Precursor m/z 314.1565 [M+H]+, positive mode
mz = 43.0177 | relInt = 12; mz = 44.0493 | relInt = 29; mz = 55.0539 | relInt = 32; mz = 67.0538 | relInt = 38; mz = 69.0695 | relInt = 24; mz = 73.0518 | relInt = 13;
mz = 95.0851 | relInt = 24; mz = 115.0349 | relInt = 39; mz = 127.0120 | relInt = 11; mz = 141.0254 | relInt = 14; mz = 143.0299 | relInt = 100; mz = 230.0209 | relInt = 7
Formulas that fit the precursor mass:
C16H21F2NO3 (+0.9 ppm), C9H21F2N7OS (-1.3 ppm), C19H20FNO2 (+4.5 ppm), C12H28NO4PS (+5.0 ppm); 16 CHNOPSFCl formulas within 5 ppm
What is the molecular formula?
C16H21F2NO3
Fragment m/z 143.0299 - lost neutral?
C9H17NO2
SMILES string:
CN(CC1(C)CCOCC1)C(=O)COc1ccc(F)c(F)c1
Instrument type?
Orbitrap ID-X
Energy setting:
NCE 60
